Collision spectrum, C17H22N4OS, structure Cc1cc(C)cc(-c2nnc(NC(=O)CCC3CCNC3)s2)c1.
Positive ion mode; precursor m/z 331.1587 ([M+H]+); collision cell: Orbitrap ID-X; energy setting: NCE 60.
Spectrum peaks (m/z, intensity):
{"data": [[43.0291, 0.06], [47.9903, 0.04], [75.0011, 0.32], [80.0494, 0.03], [82.0650, 1.00], [105.0698, 0.02], [126.0913, 0.28], [131.0730, 0.13], [132.0808, 0.13], [147.0917, 0.03], [164.0529, 0.23], [206.0748, 0.22]]}
